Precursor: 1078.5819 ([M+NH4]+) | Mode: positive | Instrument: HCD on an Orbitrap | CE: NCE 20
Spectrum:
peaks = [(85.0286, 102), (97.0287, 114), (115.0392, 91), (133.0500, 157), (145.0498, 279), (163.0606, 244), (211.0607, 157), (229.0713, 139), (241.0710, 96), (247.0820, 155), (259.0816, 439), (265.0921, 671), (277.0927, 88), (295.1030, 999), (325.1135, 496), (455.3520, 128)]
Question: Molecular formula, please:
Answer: C52H84O22
Question: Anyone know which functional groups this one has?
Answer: carboxylic acid; alcohol; glycoside
Question: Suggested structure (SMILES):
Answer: CC1(C)CCC2(C(=O)O)C(O)CC3(C)C(=CCC4C5(C)CCC(OC6OC(COC7OCC(O)C(O)C7OC7OCC(O)C(O)C7O)C(O)C(O)C6OC6OC(CO)C(O)C(O)C6O)C(C)(C)C5CCC43C)C2C1
